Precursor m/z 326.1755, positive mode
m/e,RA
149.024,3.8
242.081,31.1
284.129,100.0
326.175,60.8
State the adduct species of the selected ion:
[M+H]+
Give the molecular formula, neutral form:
C20H23NO3
Which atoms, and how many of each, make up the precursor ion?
C20H24NO3+
Formula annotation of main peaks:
284.129 C17H18NO3+, 242.081 C14H12NO3+, 149.024 C8H5O3+
What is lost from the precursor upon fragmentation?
C3H6 (propene) to 284.129
Which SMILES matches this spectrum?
CC(C)c1cccc(C(C)C)c1NC(=O)c1ccc2c(c1)OCO2
Instrument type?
Orbitrap ID-X
Which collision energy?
NCE 20%
